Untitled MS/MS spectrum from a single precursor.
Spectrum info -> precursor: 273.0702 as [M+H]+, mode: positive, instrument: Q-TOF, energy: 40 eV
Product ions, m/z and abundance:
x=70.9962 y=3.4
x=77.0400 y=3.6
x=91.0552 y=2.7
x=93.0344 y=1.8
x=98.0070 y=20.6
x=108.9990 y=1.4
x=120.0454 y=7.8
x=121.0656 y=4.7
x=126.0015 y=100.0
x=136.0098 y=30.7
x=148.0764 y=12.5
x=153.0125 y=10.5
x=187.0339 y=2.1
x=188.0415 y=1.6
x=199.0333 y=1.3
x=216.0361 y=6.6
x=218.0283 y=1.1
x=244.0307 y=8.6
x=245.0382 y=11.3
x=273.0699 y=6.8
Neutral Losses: C2H4 (ethylene) to 245.0382
Formula: C14H12N2O2S
Smiles: CCOc1ccc(Oc2ncnc3ccsc23)cc1
Name: 4-(4-ethoxyphenoxy)thieno[3,2-d]pyrimidine
